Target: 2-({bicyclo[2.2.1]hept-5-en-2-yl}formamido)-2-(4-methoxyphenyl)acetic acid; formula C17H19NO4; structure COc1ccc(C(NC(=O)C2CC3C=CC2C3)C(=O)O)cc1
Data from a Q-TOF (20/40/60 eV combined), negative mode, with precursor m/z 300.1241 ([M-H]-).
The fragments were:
93.035  6 = C6H5O- | 120.047  20 = C7H6NO- | 209.094  8 | 239.109  10 = C16H15O2- | 241.111  5 = C15H15NO2- | 256.136  100 = C16H18NO2-
CCS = 179.8
